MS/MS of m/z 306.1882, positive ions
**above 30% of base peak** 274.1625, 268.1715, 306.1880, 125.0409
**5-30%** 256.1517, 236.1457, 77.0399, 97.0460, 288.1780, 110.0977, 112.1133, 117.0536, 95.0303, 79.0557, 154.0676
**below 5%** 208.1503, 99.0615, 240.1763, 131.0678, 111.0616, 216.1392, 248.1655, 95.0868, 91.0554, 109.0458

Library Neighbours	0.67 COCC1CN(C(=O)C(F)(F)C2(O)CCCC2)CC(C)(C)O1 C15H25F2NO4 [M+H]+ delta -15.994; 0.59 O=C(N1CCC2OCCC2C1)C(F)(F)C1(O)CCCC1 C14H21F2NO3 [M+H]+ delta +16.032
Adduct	[M+H]+
Formula	C15H25F2NO3
Precursor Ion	C15H26F2NO3+
Fragments	274.1625 C14H22F2NO2+; 256.1517 C14H20F2NO+; 236.1457 C11H20F2NO2+
Groups	amide; alcohol; methoxy
Smiles	COCC1CCCCN(C(=O)C(F)(F)C2(O)CCCC2)C1
Name	2,2-difluoro-2-(1-hydroxycyclopentyl)-1-[3-(methoxymethyl)azepan-1-yl]ethan-1-one
Instrument	Bruker timsTOF Pro 2
Collision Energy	20/40/60 eV combined
Ccs	164.7
